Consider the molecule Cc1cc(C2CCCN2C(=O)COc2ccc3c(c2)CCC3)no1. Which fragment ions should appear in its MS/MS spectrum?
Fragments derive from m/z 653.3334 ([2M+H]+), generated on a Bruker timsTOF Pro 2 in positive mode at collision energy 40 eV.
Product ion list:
LARGE [over 30%]: 327.1715 [C19H23N2O3+]. MEDIUM [5 to 30%]: 165.1020 [C9H13N2O+], 193.0970 [C10H13N2O2+], 216.1394 [C14H18NO+], 244.1335 [C15H18NO2+].
